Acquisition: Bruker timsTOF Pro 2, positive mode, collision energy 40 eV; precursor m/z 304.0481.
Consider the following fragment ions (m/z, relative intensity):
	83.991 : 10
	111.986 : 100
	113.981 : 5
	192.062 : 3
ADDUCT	[M+H]+
NEUTRAL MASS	303.0402
CANDIDATE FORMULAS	C10H8F3N5OS (+2.2 ppm), C8H13F3N3O2PS (-3.3 ppm), C13H7F2N5S (+5.9 ppm); 57 CHNOPSFCl formulas within 10 ppm
FORMULA	C10H8F3N5OS
SMILES	O=C(c1cscn1)N1CCn2c(nnc2C(F)(F)F)C1
